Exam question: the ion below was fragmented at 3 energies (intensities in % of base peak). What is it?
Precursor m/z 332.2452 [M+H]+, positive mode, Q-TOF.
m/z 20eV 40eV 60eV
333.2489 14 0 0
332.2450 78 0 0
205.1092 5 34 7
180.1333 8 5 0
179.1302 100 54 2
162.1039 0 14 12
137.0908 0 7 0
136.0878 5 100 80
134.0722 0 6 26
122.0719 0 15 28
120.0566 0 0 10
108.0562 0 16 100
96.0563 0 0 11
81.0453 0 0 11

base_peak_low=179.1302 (C9H15N4+); base_peak_high=108.0562 (C5H6N3+)
1. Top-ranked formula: C18H29N5O
2. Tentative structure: CCC1CCC(NC(=O)N2CCCN(c3cccnn3)CC2)CC1
